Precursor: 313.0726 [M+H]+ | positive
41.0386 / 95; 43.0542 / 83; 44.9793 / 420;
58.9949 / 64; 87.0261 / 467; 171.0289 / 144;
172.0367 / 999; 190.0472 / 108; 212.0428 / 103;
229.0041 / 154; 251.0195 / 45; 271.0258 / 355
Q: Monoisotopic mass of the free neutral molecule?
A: 312.0657
Q: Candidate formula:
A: C13H11F3N4S
Q: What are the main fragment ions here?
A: 271.0258 C10H6F3N4S+; 251.0195 C10H5F2N4S+; 43.0542 C3H7+; 41.0386 C3H5+
Q: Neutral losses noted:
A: C3H6 (propene) to 271.0258
Q: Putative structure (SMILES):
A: n1nc2sc(CCC)nn2c1-c1cccc(C(F)(F)F)c1
Q: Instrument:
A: Orbitrap ID-X
Q: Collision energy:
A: NCE 60
